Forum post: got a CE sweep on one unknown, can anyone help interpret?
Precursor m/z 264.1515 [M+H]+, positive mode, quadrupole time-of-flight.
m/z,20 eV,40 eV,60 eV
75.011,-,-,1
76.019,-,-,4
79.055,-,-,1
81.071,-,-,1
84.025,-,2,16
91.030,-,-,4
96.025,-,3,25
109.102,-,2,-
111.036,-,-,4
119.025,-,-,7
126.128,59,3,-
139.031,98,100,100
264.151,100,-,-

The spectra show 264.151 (C14H19FN3O+) as the strongest signal at low energy, with 139.031 (C6H4FN2O+) taking its place at high energy.
Peak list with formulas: 139.031 C6H4FN2O+; 126.128 C8H16N+; 96.025 C5H3FN+. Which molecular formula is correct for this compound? C14H18FN3O. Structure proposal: O=C(Nc1cncc(F)c1)N1CCC2(CCCC2)C1. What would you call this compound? N-(5-fluoropyridin-3-yl)-2-azaspiro[4.4]nonane-2-carboxamide.
